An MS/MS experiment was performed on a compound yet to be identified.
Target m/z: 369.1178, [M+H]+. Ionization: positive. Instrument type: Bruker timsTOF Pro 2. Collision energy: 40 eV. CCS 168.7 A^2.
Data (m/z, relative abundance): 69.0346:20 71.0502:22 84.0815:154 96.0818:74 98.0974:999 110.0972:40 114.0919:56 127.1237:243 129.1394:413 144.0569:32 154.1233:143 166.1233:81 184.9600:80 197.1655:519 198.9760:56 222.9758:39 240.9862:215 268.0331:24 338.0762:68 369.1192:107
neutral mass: 368.1099
precursor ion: C17H26BrN2O2+
fragments: 197.1655 C11H21N2O+; 129.1394 C7H17N2+; 98.0974 C6H12N+
diagnostic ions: 84.0815 = tetrahydropyridinium (piperidine type)
formula: C17H25BrN2O2
groups: amide, secondary amine, benzene ring, piperidine, aryl bromide
smiles: CNCC1CCCN(C(=O)CCCOc2ccccc2Br)C1
